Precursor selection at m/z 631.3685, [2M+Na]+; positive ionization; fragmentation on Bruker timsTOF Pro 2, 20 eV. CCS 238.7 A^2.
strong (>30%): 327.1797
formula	C16H24N4O2
fragments	327.1797 C16H24N4NaO2+
rdbe	7
